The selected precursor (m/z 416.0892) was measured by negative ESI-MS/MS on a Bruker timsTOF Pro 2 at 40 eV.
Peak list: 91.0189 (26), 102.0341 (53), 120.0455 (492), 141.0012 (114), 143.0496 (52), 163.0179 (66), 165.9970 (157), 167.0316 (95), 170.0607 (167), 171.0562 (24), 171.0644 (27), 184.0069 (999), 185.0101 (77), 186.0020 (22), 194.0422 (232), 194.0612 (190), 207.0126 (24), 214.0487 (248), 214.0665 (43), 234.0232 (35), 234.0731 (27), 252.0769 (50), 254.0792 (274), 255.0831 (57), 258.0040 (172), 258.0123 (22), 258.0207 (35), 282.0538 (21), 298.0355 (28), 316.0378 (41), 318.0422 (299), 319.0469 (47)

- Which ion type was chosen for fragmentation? [M-H]-
- Candidate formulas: C17H18F3N3O4S (-1.3 ppm), C18H19F3NO5P (+2.8 ppm), C12H24ClF4N3O2S2 (+7.2 ppm), C19H25Cl2NO3S (+7.8 ppm), C10H18F6N5O4P (-8.6 ppm); 216 CHNOPSFCl formulas within 10 ppm
- Assigned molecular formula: C17H18F3N3O4S
- Write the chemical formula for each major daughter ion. 318.0422 C13H11F3NO3S-, 184.0069 C7H6NO3S-, 120.0455 C7H6NO-
- Structure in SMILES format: C#CCC(CC(F)(F)F)NC(=O)c1cccc(S(=O)(=O)N2CCNC(=O)C2)c1
- What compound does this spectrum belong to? 3-[(3-oxopiperazin-1-yl)sulfonyl]-N-(1,1,1-trifluorohex-5-yn-3-yl)benzamide
